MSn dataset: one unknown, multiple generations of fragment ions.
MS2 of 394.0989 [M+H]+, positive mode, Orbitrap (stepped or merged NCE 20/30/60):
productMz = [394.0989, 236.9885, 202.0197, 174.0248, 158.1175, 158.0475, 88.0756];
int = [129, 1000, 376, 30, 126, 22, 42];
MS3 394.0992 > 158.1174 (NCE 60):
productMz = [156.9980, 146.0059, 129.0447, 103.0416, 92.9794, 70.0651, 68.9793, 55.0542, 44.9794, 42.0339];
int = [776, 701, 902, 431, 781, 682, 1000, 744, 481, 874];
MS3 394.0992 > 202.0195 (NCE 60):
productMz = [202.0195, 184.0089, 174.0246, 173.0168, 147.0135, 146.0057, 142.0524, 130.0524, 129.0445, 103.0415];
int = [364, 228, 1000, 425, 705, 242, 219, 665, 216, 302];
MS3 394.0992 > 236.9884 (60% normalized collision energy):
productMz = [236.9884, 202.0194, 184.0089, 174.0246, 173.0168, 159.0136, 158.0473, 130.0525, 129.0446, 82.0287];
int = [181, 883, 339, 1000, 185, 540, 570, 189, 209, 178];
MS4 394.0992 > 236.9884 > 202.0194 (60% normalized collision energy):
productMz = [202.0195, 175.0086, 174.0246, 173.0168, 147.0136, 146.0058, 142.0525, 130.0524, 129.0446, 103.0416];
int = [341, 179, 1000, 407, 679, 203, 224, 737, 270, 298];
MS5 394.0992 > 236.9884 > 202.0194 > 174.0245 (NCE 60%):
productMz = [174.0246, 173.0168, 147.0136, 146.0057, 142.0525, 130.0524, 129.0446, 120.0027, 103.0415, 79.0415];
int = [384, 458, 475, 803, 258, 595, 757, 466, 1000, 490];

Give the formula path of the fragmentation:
C18H21ClN3O3S+ -(C10H5ClN2OS)-> C8H16NO2+
C18H21ClN3O3S+ -(C8H15NO2)-> C10H6ClN2OS+ -(Cl)-> C10H6N2OS+ -(CO)-> C9H6N2S+
Question: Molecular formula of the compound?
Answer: C18H20ClN3O3S
Question: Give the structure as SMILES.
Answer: CC1CN(C(=O)Nc2cccnc2-c2ccc(Cl)s2)CC2(CCOC2)O1
